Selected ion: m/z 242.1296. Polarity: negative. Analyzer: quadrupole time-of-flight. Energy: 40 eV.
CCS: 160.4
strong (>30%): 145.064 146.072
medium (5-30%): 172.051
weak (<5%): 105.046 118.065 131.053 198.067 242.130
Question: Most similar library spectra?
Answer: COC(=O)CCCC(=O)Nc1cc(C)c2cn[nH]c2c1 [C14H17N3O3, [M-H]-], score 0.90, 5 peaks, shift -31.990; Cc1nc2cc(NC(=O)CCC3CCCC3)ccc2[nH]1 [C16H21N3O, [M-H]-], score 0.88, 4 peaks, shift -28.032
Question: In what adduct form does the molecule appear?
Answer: [M-H]-
Question: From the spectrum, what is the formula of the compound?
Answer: C14H17N3O
Question: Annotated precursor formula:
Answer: C14H16N3O-
Question: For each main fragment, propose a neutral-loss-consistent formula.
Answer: 172.051 C9H6N3O-, 146.072 C8H8N3-
Question: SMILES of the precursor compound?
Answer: Cc1cc(NC(=O)C2CC2(C)C)cc2[nH]ncc12
Question: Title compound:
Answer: (1S)-2,2-dimethyl-N-(4-methyl-1H-indazol-6-yl)cyclopropane-1-carboxamide
